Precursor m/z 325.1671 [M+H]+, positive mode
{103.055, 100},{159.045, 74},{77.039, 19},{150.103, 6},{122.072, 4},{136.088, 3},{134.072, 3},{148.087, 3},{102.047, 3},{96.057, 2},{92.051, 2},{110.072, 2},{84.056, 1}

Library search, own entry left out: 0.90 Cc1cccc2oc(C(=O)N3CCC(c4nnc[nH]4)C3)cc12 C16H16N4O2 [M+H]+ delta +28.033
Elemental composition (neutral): C18H20N4O2
Which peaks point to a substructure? 77.039 = phenyl
Tentative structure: Cc1nc(C2CCCN(C(=O)c3cc4c(C)cccc4o3)C2)n[nH]1
MS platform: Bruker timsTOF Pro 2
Which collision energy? 60 eV
CCS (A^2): 180.8
